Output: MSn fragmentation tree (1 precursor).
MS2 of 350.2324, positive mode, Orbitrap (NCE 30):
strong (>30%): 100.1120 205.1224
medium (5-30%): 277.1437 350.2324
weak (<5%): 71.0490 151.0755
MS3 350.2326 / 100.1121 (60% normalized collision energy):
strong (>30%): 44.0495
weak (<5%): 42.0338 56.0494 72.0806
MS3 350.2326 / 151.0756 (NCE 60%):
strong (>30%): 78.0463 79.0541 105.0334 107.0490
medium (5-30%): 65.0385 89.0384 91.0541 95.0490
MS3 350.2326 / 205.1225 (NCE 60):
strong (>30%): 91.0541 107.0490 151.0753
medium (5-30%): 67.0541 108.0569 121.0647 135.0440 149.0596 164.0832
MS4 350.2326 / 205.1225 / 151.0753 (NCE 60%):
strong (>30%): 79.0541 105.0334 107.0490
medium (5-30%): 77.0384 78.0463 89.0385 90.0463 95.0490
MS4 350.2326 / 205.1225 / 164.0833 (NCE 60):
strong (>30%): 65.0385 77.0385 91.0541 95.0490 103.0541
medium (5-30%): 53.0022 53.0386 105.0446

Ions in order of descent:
C20H32NO4+, minus C14H18O4 gives C6H14N+
C20H32NO4+, minus C11H21NO2 gives C9H11O2+
C20H32NO4+, minus C7H15NO2 gives C13H17O2+, minus C4H6 gives C9H11O2+
C20H32NO4+, minus C7H15NO2 gives C13H17O2+, minus C3H5 gives C10H12O2+
adduct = [M+H]+
formula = C20H31NO4
smiles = CCN(CC)CCOC(=O)C1(c2ccc(OC)c(OC)c2)CCCC1
